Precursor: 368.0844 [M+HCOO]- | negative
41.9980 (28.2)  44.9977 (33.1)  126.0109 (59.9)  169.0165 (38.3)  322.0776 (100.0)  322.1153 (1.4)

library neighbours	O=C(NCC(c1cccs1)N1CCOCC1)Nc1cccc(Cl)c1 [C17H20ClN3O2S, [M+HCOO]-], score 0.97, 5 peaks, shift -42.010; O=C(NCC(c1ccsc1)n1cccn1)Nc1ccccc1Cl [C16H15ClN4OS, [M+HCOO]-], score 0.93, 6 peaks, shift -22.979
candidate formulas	C9H17ClF3N3O4 (+0.7 ppm), C15H18ClN3OS (+0.9 ppm), C8H17F3N3O5P (+1.3 ppm), C14H18N3O2PS (+1.4 ppm), C11H16F2N3O4P (+4.8 ppm); 35 CHNOPSFCl formulas within 5 ppm
formula	C15H18ClN3OS
fragments	322.0776 C15H17ClN3OS-; 41.9980 CNO-
neutral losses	CH2O2 (formic acid from the adduct) to 322.0776
smiles	CN(C)C(CNC(=O)Nc1ccc(Cl)cc1)c1cccs1
instrument	Orbitrap ID-X
collision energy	20% (normalized)
